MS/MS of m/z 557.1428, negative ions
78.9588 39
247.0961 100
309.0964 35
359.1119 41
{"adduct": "[M+Cl]-", "candidate_formulas": "C26H29ClF2N2O5 (+0.2 ppm), C25H30O12 (-0.6 ppm), C26H35Cl2F3OS (-0.7 ppm), C24H28F2N4O5S (-2.8 ppm); 243 CHNOPSFCl formulas within 5 ppm", "formula": "C25H30O12", "class": "Tannins", "smiles": "COC(=O)c1c(C)cc(OC(=O)c2c(C)cc(OC)cc2OC)cc1OC1OC(CO)C(O)C(O)C1O", "instrument": "Orbitrap ID-X", "collision_energy": "merged NCE 20/30/60"}
